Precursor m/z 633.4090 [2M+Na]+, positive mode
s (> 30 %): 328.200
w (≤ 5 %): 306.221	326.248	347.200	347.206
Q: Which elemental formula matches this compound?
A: C17H27N3O2
Q: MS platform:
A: Bruker timsTOF Pro 2
Q: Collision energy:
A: 40 eV
Q: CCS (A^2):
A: 266.8
